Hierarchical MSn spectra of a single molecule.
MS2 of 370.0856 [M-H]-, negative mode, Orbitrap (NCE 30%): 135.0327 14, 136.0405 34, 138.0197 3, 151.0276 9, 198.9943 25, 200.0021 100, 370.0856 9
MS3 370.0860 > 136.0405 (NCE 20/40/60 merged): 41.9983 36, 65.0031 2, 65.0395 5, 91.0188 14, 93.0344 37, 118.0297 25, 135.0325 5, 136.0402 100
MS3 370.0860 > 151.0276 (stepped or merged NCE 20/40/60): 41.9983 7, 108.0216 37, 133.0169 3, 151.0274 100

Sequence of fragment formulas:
C18H16N3O4S- -(C11H10N2O2S)-> C7H6NO2-
FORMULA: C18H17N3O4S
NAME: CD73-IN-1
SMILES: NC(=O)c1cc(S(=O)(=O)Nc2ccc3cc(C4CC4)[nH]c3c2)ccc1O
